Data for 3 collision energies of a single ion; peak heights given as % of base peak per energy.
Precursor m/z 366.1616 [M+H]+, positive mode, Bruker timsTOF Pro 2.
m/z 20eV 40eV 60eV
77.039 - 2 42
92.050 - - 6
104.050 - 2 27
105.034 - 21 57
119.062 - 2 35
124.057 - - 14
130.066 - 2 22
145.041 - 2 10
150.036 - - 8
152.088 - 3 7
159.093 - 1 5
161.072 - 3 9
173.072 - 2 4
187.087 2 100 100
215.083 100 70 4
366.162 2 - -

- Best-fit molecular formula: C21H20FN3O2
- Canonical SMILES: O=C(CCCc1nnc(-c2ccccc2)o1)N1CCCc2cccc(F)c21
